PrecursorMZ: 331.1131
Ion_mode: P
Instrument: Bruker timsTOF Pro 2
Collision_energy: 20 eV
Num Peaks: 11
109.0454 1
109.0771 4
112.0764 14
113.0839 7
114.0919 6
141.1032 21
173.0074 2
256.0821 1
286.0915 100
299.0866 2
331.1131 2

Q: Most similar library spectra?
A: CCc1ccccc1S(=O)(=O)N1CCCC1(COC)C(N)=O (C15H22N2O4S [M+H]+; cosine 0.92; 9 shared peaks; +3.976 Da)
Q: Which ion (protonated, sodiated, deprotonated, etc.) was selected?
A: [M+H]+
Q: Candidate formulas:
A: C14H17ClF2N4O (-0.2 ppm), C14H19FN2O4S (+2.6 ppm), C25H14O (+4.1 ppm), C16H17F3O4 (-6.3 ppm), C12H27O4PS2 (-9.1 ppm); 75 CHNOPSFCl formulas within 10 ppm
Q: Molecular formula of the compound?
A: C14H19FN2O4S
Q: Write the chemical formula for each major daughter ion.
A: 286.0915 C13H17FNO3S+; 141.1032 C7H13N2O+; 114.0919 C6H12NO+; 113.0839 C6H11NO+; 112.0764 C6H10NO+
Q: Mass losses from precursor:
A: CH3NO (formamide (or NH3 + CO)) to 286.0915
Q: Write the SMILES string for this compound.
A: COCC1(C(N)=O)CCCN1S(=O)(=O)c1cc(F)ccc1C
